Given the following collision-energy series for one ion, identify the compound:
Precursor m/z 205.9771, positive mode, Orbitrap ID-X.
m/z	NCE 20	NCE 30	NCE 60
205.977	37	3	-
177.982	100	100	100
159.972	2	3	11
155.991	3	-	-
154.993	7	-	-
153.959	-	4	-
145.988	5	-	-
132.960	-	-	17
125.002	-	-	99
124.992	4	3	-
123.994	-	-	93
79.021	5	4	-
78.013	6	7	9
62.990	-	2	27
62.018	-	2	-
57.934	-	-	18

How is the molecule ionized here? [M+H]+
Label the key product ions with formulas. 177.982 C6H6Cl2NO+, 159.972 C6H4Cl2N+, 125.002 C6H4ClN+, 123.994 C6H3ClN+
What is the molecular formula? C7H5Cl2NO2
Structural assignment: O=C(O)Cc1ncc(Cl)cc1Cl
